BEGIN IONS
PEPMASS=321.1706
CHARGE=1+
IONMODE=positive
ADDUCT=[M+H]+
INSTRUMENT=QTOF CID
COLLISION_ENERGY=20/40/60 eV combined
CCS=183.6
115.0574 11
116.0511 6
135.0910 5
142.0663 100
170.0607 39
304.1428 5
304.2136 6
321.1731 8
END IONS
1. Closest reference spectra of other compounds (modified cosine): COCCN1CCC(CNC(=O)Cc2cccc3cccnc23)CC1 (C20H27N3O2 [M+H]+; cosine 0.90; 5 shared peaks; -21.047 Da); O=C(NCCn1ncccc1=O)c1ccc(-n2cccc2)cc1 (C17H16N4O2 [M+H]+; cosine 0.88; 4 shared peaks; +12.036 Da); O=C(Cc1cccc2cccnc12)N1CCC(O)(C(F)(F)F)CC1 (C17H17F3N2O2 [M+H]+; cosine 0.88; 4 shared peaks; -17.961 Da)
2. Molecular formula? C19H20N4O
3. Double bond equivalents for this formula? 12
4. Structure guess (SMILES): O=C(Cc1cccc2cccnc12)NCc1[nH]nc2c1CCCC2
